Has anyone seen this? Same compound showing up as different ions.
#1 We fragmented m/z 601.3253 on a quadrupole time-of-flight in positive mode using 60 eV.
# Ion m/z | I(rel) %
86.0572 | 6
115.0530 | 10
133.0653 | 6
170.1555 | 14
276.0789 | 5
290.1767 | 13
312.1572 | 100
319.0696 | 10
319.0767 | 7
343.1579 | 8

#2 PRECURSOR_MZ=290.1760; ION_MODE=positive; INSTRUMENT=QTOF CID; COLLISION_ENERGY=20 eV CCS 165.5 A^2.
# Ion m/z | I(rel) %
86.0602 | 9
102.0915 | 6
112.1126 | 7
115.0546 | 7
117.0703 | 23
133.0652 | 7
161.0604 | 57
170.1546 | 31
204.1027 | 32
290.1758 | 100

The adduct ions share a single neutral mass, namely 289.1680 from 601.3253 as [2M+Na]+; 289.1687 from 290.1760 as [M+H]+.
{"formula": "C17H23NO3", "smiles": "CC1N(C(=O)c2ccccc2OC2CC2)CCOC1(C)C"}
